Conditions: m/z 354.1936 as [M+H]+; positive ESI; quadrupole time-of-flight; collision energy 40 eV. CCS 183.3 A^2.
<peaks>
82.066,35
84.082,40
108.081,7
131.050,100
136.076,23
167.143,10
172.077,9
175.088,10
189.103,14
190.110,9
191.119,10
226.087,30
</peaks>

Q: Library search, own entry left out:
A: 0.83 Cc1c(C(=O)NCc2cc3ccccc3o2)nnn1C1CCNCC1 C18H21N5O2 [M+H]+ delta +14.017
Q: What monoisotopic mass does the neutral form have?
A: 353.1852
Q: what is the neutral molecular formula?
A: C19H23N5O2
Q: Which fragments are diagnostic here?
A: 84.082 = tetrahydropyridinium (piperidine type)
Q: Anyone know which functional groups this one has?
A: amide, secondary amine, benzene ring, piperidine, furan
Q: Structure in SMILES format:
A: Cc1c(C(=O)N(C)Cc2cc3ccccc3o2)nnn1C1CCNCC1
Q: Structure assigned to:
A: N-[(1-benzofuran-2-yl)methyl]-N,5-dimethyl-1-(piperidin-4-yl)-1H-1,2,3-triazole-4-carboxamide
